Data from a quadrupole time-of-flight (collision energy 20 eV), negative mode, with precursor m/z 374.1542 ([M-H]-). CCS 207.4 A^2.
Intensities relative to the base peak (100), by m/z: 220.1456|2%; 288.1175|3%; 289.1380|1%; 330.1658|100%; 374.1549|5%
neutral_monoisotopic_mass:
375.1617
Formulas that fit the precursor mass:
C19H25N3O3S (-0.5 ppm), C14H28F2NO6P (-2.0 ppm), C19H28ClF2NS (+4.2 ppm); 81 CHNOPSFCl formulas within 10 ppm
So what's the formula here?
C19H25N3O3S
Major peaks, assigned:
330.1658 C18H24N3OS-
Connectivity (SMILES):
Cc1sc(C(=O)O)cc1CN1CC2CCCC2(c2nc(C(C)C)no2)C1
